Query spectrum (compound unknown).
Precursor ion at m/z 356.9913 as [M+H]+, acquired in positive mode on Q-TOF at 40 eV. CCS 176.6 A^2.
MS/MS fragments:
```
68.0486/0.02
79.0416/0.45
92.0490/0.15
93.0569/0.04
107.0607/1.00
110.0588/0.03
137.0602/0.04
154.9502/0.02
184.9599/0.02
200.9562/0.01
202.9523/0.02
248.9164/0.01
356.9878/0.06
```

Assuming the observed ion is [M+H]+, M is 356.9913 - 1.0073 = 355.9840 Da.
Allowing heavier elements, C13H13BrN2O3S fits at +2.8 ppm (RDBE 8).
Here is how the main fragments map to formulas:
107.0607 C6H7N2+, loss of C7H7BrO3S
93.0569 C6H7N+, loss of C7H7BrNO3S
92.0490 C6H6N+, loss of C7H8BrNO3S
79.0416 C5H5N+, loss of C8H9BrNO3S
Interpreted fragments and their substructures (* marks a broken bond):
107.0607 *NCc1cccnc1
93.0569 *Cc1cccnc1
92.0490 *Cc1cccnc1
79.0416 *c1cccnc1
The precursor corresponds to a C13H13BrN2O3S species with structure COc1cc(S(=O)(=O)NCc2cccnc2)ccc1Br.
